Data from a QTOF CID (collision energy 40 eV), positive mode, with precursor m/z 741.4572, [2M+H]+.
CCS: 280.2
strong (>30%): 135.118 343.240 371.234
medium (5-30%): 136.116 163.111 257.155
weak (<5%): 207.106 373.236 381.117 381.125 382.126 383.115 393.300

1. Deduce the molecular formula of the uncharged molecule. C22H30N2O3
2. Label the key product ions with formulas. 371.234 C22H31N2O3+; 163.111 C11H15O+; 135.118 C10H15+
3. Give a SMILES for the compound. CCc1occc1C(=O)N1CCN(C(=O)C23CC4CC(CC(C4)C2)C3)CC1
